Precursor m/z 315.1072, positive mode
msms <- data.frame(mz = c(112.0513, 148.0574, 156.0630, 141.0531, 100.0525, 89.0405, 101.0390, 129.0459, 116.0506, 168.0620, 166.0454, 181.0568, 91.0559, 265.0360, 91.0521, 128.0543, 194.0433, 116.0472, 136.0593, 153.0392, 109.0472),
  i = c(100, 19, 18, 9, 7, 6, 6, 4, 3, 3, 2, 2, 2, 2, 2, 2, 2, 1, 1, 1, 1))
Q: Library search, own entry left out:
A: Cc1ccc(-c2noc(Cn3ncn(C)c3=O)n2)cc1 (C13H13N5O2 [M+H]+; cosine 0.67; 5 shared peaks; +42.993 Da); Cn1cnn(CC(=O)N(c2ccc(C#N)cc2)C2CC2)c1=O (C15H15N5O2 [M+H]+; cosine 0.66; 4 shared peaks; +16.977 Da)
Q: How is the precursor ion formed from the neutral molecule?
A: [M+H]+
Q: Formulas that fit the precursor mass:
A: C10H23ClN4OS2 (-0.8 ppm), C13H13F3N4O2 (+2.7 ppm), C12H17F3O6 (+7.0 ppm), C10H22N2O5S2 (+9.3 ppm), C13H19ClN4OS (+9.9 ppm); 52 CHNOPSFCl formulas within 10 ppm
Q: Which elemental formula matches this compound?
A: C13H13F3N4O2
Q: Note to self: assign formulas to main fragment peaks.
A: 100.0525 C3H6N3O+
Q: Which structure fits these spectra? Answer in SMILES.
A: Cc1cccc(C(F)(F)F)c1NC(=O)Cn1ncn(C)c1=O
Q: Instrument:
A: Bruker timsTOF Pro 2
Q: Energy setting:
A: 60 eV
Q: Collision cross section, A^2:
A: 163.8
